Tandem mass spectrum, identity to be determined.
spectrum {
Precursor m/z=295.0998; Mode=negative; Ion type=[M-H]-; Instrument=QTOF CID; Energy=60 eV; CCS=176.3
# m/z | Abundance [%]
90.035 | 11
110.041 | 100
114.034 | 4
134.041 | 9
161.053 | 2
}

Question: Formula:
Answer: C16H13FN4O
Question: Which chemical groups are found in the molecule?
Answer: amide; benzene ring; pyridine; pyrazole; aryl fluoride
Question: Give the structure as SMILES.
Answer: Cc1cncc(NC(=O)c2ccn(-c3ccc(F)cc3)n2)c1
